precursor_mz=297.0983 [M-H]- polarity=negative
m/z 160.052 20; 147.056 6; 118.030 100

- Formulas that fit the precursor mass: C8H19FN6OS2 (+3.3 ppm), C15H14N4O3 (-3.4 ppm), C9H19ClN4O5 (+4.0 ppm), C12H23FO3S2 (-5.7 ppm); 38 CHNOPSFCl formulas within 10 ppm
- Best-fit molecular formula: C15H14N4O3
- Structure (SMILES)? O=C(COc1ccccc1-c1nnc[nH]1)NCc1ccco1
- Which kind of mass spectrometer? Bruker timsTOF Pro 2
- Collision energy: 40 eV
- Collision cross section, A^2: 173.1
